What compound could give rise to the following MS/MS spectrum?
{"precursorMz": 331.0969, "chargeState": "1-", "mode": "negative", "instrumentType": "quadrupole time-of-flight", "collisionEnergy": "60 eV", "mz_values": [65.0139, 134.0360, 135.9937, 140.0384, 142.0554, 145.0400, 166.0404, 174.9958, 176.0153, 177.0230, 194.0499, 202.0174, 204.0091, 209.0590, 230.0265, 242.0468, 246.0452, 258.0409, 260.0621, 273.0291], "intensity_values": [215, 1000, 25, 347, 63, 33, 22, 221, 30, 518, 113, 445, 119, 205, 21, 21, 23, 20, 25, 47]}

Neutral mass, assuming [M-H]-: 331.0969 + 1.0073 = 332.1042 Da.
Of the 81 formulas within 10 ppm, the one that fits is C16H17ClN4O2 (+0.5 ppm, RDBE 10).
Annotated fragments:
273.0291 C13H8ClN3O2-, loss of C3H8N
202.0174 C10H5ClN3-, loss of C6H11NO2
194.0499 C9H9ClN3-, loss of C7H7NO2
177.0230 C9H6ClN2-, loss of C7H10N2O2
140.0384 C9H4N2-, loss of C7H12ClN2O2
134.0360 C6H4N3O-, loss of C10H12ClNO
65.0139 C3HN2-, loss of C13H15ClN2O2
Fragment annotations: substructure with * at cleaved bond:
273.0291 *C(=O)C(C)N(*)C(=O)c1cc(-c2ccc(Cl)cc2)n[nH]1
177.0230 *c1cc(-c2ccc(Cl)cc2)n[nH]1
140.0384 *c1ccc(-c2cc(*)[nH]n2)cc1
65.0139 *c1cc(*)[nH]n1
The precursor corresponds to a C16H17ClN4O2 species with structure C1CNC(=O)C(C)N(C(=O)c2cc(-c3ccc(Cl)cc3)n[nH]2)C1.
